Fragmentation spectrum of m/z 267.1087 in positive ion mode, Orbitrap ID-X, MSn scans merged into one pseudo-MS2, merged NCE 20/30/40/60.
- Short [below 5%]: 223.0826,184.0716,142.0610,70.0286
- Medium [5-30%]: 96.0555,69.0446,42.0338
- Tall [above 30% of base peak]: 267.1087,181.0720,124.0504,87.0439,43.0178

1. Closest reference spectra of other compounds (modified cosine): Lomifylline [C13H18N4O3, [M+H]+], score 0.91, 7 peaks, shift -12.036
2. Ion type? [M+H]+
3. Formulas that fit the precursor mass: C11H14N4O4 (-0.3 ppm), C11H22O3S2 (+1.5 ppm), C10H18O8 (+4.7 ppm), C12H15FN4S (+4.8 ppm); 9 CHNOPSFCl formulas within 5 ppm
4. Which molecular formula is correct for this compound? C11H14N4O4
5. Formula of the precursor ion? C11H15N4O4+
6. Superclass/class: Organoheterocyclic compounds > Imidazopyrimidines > Purines and purine derivatives
7. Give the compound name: Doxofylline
8. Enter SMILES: Cn1c(=O)c2c(ncn2CC2OCCO2)n(C)c1=O
